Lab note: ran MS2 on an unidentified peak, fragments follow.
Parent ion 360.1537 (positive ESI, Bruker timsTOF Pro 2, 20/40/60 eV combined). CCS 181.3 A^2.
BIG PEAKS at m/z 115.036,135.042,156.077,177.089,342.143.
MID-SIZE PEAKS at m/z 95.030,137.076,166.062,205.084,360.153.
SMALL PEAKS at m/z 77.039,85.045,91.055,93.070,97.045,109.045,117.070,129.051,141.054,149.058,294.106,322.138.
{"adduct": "[M+H]+", "formula": "C16H20F3N3O3", "smiles": "n1(C)c(=O)c(NC(=O)C2C3CCC(CC3)C2C(F)(F)F)cn(C)c1=O"}
